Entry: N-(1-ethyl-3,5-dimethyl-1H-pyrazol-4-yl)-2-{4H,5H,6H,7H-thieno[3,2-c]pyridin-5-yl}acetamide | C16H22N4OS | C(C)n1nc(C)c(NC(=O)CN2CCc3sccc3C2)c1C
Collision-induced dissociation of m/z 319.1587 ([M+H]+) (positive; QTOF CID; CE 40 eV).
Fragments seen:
strong (>30%): 152.054 [C8H10NS+] 152.119 [C8H14N3+] 166.098 [C8H12N3O+] 209.141 [C10H17N4O+]
medium (5-30%): 123.027 [C7H7S+] 138.067 [C6H8N3O+] 138.103 [C7H12N3+] 140.119 [C7H14N3+] 180.113 [C9H14N3O+]
weak (<5%): 111.026 [C6H7S+] 123.092 [C7H11N2+] 124.087 [C6H10N3+] 125.042 [C7H9S+] 137.108 191.129 [C10H15N4+]
